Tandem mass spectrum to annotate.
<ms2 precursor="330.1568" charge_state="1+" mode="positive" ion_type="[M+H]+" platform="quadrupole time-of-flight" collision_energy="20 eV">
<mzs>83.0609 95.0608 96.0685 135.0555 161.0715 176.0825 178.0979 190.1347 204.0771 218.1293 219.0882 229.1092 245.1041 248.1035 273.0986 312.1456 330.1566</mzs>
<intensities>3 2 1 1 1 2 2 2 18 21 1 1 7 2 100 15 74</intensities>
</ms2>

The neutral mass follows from [M+H]+ as 330.1568 - 1.0073 = 329.1495 Da.
41 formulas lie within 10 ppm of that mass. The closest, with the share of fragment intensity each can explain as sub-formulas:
C16H19N5O3 +2.2 ppm, 100%
C11H20ClN9O +4.8 ppm, 100%
C10H20N9O2P +5.4 ppm, 100%
C14H18F3N5O +9.7 ppm, 99%
Result: C16H19N5O3 (+2.2 ppm, RDBE 10). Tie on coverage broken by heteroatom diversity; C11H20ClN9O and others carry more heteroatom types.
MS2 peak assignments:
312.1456 C16H18N5O2+, loss of water (H2O)
273.0986 C13H13N4O3+, loss of C3H7N
245.1041 C12H13N4O2+, loss of C4H7NO
218.1293 C12H16N3O+, loss of C4H4N2O2
204.0771 C10H10N3O2+, loss of C6H10N2O
83.0609 C4H7N2+, loss of C12H13N3O3
With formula C16H19N5O3, the structure that explains the spectrum is C1CC1N1C(=O)CCC(NC(=O)c2ccon2)C1c1nccn1C.
